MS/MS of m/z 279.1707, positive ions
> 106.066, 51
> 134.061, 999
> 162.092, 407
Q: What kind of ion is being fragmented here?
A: [M+H]+
Q: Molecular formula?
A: C15H22N2O3
Q: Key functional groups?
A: amide; alcohol; pyridine
Q: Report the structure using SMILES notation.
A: CC(C)C(O)C(=O)NC1CCCOC1c1ccncc1
Q: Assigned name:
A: (2S)-2-hydroxy-3-methyl-N-[(2R,3S)-2-(pyridin-4-yl)oxan-3-yl]butanamide
Q: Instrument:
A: Bruker timsTOF Pro 2
Q: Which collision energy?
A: 40 eV
Q: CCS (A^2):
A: 167.8
